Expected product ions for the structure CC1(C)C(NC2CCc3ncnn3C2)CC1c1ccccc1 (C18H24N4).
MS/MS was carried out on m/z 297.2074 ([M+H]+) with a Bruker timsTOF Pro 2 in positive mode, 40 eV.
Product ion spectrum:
91.0548 (14) C7H7+, 96.0561 (7) C4H6N3+, 115.0547 (13) C9H7+, 117.0704 (100) C9H9+, 122.0717 (14) C6H8N3+, 131.0859 (12) C10H11+, 159.1171 (6) C12H15+, 193.1451 (4) C10H17N4+
